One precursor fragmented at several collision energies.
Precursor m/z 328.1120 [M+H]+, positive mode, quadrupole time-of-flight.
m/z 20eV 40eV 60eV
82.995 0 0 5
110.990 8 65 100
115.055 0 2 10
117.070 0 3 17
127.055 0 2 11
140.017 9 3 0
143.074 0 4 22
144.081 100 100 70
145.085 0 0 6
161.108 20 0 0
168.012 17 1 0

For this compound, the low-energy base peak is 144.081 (C10H10N+) and the high-energy base peak is 110.990 (C5H3OS+).
Write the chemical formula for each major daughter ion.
168.012 C7H6NO2S+, 161.108 C10H13N2+, 144.081 C10H10N+, 143.074 C10H9N+, 127.055 C10H7+, 110.990 C5H3OS+
Provide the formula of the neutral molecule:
C17H17N3O2S
2D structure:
O=C(CNC(=O)c1cccs1)NCCc1c[nH]c2ccccc12
